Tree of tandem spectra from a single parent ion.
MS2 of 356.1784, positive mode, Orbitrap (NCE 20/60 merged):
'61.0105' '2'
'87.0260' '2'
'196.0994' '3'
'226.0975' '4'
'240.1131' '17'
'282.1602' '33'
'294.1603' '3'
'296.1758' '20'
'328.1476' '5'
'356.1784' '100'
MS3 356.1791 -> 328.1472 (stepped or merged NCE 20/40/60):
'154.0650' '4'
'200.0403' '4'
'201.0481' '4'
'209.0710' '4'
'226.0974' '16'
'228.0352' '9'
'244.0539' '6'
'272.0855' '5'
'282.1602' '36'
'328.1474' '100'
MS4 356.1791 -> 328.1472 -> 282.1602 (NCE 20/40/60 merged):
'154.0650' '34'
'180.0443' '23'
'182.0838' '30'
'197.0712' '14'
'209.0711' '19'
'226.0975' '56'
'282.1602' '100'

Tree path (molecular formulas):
C20H26N3OS+ -(C2H4)-> C18H22N3OS+ -(CH2S)-> C17H20N3O+
By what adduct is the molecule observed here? [M+H]+. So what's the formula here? C20H25N3OS. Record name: N-(BUTAN-2-YL)-4-[6-(THIOMORPHOLIN-4-YL)PYRIDIN-3-YL]BENZAMIDE. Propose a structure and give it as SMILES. CCC(C)NC(=O)c1ccc(-c2ccc(N3CCSCC3)nc2)cc1.
